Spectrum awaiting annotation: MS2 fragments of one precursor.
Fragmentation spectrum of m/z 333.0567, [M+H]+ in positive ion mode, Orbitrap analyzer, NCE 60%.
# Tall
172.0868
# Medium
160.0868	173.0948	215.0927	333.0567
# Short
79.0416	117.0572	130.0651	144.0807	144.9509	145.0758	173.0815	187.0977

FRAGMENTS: 215.0927 C11H11N4O+, 173.0948 C10H11N3+, 172.0868 C10H10N3+
FORMULA: C15H13ClN4OS
RDBE: 11
SMILES: Cn1nc(-c2ccncc2)cc1CNC(=O)c1ccc(Cl)s1
